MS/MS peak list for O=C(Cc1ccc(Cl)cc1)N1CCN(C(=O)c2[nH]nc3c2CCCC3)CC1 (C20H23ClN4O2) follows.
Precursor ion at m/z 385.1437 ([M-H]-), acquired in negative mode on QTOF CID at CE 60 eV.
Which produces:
93.0457/4 [C5H5N2-]; 102.0350/2 [C7H4N-]; 106.0657/2 [C7H8N-]; 118.0649/10 [C8H8N-];
119.0610/14 [C7H7N2-]; 120.0818/13 [C8H10N-]; 121.0770/100 [C7H9N2-]; 125.0160/8 [C7H6Cl-];
147.0921/18; 149.0711/2 [C8H9N2O-]; 150.9961/6 [C8H4ClO-]; 164.0827/4 [C8H10N3O-];
178.0981/12 [C9H12N3O-]; 190.0986/11 [C10H12N3O-]; 231.1252/6 [C12H15N4O-]; 233.1414/58 [C12H17N4O-]
CCS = 202.4
